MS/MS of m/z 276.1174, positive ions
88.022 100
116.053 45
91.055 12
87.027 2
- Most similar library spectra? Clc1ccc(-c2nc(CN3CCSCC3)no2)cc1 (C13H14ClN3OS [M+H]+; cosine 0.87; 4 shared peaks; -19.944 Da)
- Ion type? [M+H]+
- Which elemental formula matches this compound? C14H17N3OS
- SMILES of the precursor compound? N1(Cc2noc(-c3cccc(C)c3)n2)CCSCC1
- Instrument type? Bruker timsTOF Pro 2
- Collision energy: 60 eV
- Collision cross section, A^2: 168.3
